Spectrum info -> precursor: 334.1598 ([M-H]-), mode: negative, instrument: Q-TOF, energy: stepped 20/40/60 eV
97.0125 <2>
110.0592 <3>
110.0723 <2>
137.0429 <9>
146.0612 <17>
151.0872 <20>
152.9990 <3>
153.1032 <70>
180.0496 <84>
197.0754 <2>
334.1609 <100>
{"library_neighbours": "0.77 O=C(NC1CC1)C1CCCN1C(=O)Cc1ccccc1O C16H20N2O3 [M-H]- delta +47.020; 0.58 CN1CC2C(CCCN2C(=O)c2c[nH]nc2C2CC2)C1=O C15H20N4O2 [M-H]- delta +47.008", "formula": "C17H25N3O2S", "precursor_ion": "C17H24N3O2S-", "fragments": "180.0496 C9H10NOS-, 153.1032 C8H13N2O-, 151.0872 C8H11N2O-, 137.0429 C8H9S-", "smiles": "N1(C(=O)NC(CC)c2csc(C)c2)CCCC2C(=O)N(C)CC21", "name": "(4aR,7aS)-6-methyl-N-[1-(5-methylthiophen-3-yl)propyl]-5-oxo-octahydro-1H-pyrrolo[3,4-b]pyridine-1-carboxamide"}
